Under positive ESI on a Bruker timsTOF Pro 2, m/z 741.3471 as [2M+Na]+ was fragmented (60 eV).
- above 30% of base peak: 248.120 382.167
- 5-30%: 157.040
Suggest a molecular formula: C18H25N5OS. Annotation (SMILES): CN(Cc1scnc1C)CC1CCN(C(=O)Nc2ccc(C)nc2)C1. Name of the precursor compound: 3-({methyl[(4-methyl-1,3-thiazol-5-yl)methyl]amino}methyl)-N-(6-methylpyridin-3-yl)pyrrolidine-1-carboxamide.
